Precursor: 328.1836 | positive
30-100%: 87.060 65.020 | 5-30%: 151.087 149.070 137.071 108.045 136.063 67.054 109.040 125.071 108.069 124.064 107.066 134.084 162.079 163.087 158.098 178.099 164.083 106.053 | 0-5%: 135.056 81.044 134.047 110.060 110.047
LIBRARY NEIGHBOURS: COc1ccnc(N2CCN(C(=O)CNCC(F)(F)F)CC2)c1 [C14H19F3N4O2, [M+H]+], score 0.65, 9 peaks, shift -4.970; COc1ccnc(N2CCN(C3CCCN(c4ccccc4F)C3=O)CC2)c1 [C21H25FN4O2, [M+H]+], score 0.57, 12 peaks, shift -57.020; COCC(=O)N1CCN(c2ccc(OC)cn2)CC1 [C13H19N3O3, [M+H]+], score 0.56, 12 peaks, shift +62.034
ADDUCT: [M+H]+
NEUTRAL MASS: 327.1758
FORMULA: C16H23F2N3O2
FRAGMENTS: 151.087 C8H11N2O+, 87.060 C5H8F+, 65.020 C2H3F2+
RDBE: 6
SMILES: COc1ccc(N2CCN(C(=O)C(C)(C)C(C)(F)F)CC2)nc1
INSTRUMENT: Bruker timsTOF Pro 2
COLLISION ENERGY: 60 eV
CCS: 166.8
